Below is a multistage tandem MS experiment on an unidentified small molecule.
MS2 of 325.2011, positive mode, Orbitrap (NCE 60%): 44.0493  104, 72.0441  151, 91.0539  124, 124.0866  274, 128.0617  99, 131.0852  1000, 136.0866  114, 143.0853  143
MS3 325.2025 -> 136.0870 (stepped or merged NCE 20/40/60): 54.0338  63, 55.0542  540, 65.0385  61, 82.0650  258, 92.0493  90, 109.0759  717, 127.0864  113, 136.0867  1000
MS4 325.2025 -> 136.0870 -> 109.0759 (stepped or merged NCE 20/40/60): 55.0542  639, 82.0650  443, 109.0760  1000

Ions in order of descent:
C19H25N4O+ -(C12H15NO)-> C7H10N3+ -(CHN)-> C6H9N2+
adduct	[M+H]+
formula	C19H24N4O
smiles	C(C(=O)N(C)C1CCCc2ccccc21)n1nnc2c1CCCC2
